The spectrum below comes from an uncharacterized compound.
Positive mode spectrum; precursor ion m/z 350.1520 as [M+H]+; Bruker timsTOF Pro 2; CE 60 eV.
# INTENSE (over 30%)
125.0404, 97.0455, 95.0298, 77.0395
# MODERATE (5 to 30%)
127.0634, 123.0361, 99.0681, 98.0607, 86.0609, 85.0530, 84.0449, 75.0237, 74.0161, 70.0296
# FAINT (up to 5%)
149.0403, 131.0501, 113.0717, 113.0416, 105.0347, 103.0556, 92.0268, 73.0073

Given [M+H]+, one obtains M = 350.1520 - 1.0073 = 349.1447 Da.
Formula: C17H20FN3O4, +2.7 ppm, RDBE 9 (one of 63 candidates at 10 ppm).
What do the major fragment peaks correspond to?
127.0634 C6H9NO2+, loss of C11H12FN2O2
125.0404 C7H6FO+, loss of C10H15N3O3
98.0607 C5H8NO+, loss of C12H13FN2O3
97.0455 C6H6F+, loss of C11H15N3O4
95.0298 C6H4F+, loss of C11H17N3O4
For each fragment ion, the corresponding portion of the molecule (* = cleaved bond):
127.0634 *CC(=O)N1CCOCC1*
125.0404 *COc1ccccc1F
97.0455 *c1ccccc1F
95.0298 *c1ccccc1F
The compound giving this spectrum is 2-(2-fluorophenoxy)-1-{3-[5-(propan-2-yl)-1,3,4-oxadiazol-2-yl]morpholin-4-yl}ethan-1-one, C17H20FN3O4, SMILES C1OCCN(C(=O)COc2ccccc2F)C1c1nnc(C(C)C)o1.
